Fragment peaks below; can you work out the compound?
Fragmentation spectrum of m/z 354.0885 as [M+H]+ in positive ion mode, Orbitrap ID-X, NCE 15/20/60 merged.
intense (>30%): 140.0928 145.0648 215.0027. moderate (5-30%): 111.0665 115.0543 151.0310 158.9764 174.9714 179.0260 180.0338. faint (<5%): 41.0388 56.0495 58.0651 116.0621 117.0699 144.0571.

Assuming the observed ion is [M+H]+, M is 354.0885 - 1.0073 = 353.0812 Da.
5 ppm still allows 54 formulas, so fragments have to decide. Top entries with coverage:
C9H14F2N7O4P -0.2 ppm, 100%
C15H17Cl2N5O +0.6 ppm, 100%
C14H17ClN5O2P +1.1 ppm, 100%
Coverage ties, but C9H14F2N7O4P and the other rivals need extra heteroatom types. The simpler C15H17Cl2N5O is right (+0.6 ppm; RDBE 9).
Fragments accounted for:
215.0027 C10H9Cl2O+, loss of C5H9N5
174.9714 C7H5Cl2O+, loss of C8H13N5
158.9764 C7H5Cl2+, loss of C8H13N5O
151.0310 C9H8Cl+, loss of C6H10ClN5O
145.0648 C10H9O+, loss of C5H9Cl2N5
140.0928 C5H10N5+, loss of C10H8Cl2O
111.0665 C4H7N4+, loss of C11H11Cl2NO
Parts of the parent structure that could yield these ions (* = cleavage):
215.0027 *C1CCCOc2c1ccc(Cl)c2Cl
174.9714 *COc1c(*)ccc(Cl)c1Cl
140.0928 *NCc1nnnn1C1CC1
111.0665 *c1nnnn1C1CC1
The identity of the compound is Clc1ccc2c(c1Cl)OCCCC2NCc1nnnn1C1CC1, formula C15H17Cl2N5O.
